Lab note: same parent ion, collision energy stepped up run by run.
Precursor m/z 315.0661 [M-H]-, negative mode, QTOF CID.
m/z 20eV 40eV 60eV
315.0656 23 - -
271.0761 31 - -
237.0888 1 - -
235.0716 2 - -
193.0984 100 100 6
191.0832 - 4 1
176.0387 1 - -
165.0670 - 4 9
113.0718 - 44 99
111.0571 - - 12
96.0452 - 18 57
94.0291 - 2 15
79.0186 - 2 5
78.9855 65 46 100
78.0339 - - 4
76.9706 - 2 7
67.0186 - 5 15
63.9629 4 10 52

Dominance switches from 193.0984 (C10H13N2O2-) to 78.9855 (CH3O2S-) across the collision energy range.
1. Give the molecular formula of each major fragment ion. 271.0761 C11H15N2O4S-; 193.0984 C10H13N2O2-; 113.0718 C5H9N2O-; 111.0571 C5H7N2O-; 96.0452 C5H6NO-; 94.0291 C5H4NO-; 78.9855 CH3O2S-; 67.0186 C4H3O-
2. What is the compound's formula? C12H16N2O6S
3. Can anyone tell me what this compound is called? 5-{[(1-methanesulfonylpyrrolidin-2-yl)formamido]methyl}furan-2-carboxylic acid
4. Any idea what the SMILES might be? CS(=O)(=O)N1CCCC1C(=O)NCc1ccc(C(=O)O)o1
